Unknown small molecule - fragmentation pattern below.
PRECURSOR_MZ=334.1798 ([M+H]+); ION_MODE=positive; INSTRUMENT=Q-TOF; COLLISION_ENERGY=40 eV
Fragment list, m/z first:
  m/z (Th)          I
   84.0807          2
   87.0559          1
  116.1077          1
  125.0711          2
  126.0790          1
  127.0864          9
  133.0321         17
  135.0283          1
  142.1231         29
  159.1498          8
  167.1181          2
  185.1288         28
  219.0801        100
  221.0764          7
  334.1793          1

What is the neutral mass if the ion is [M+H]+? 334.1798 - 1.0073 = 333.1725 Da.
Of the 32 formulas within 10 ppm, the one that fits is C14H27N3O4S (+0.9 ppm, RDBE 3).
Fragment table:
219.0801 C8H15N2O3S+, loss of C6H13NO
185.1288 C9H17N2O2+, loss of C5H11NO2S
159.1498 C8H19N2O+, loss of C6H9NO3S
142.1231 C8H16NO+, loss of C6H12N2O3S
133.0321 C5H9O2S+, loss of C9H19N3O2
127.0864 C6H11N2O+, loss of C8H17NO3S
The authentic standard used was 1-[2-(2,6-dimethylmorpholin-4-yl)ethyl]-3-[(1,1-dioxo-1lambda6-thiolan-3-yl)methyl]urea, C14H27N3O4S, SMILES CC1CN(CCNC(=O)NCC2CCS(=O)(=O)C2)CC(C)O1.
